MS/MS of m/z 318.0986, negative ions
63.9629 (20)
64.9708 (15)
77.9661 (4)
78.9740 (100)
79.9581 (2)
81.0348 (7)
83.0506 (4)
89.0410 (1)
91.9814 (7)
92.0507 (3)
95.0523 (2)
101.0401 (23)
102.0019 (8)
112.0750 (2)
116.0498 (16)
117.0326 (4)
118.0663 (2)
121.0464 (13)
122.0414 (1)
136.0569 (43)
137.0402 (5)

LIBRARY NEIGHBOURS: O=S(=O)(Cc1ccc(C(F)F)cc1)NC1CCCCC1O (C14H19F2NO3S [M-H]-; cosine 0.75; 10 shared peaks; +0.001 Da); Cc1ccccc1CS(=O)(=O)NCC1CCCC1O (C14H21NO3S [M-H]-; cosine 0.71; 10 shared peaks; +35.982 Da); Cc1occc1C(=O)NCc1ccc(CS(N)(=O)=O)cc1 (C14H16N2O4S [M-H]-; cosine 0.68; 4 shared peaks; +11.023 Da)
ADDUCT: [M-H]-
CANDIDATE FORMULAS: C14H19F2NO3S (+1.6 ppm), C11H20F3NO4S (-2.0 ppm), C17H13N5O2 (-3.3 ppm), C11H18ClF4N3O (-4.9 ppm); 56 CHNOPSFCl formulas within 10 ppm
FORMULA: C14H19F2NO3S
SMILES: O=S(=O)(Cc1ccc(C(F)F)cc1)NCC1CCCC1O
INSTRUMENT: Bruker timsTOF Pro 2
COLLISION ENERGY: 60 eV
CCS: 172.4
